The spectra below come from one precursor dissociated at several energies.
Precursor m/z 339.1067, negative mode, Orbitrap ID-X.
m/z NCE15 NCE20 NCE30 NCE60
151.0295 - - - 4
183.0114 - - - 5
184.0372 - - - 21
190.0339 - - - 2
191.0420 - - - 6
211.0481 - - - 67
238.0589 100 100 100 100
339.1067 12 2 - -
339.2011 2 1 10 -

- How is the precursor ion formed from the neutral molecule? [M-H]-
- What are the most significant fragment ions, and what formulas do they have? 238.0589 C11H7F3N3-
- Which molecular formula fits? C15H15F3N4O2
- What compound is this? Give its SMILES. FC(F)(F)c1cccc(-c2cnc(NC(=O)NC(C)CO)cn2)c1
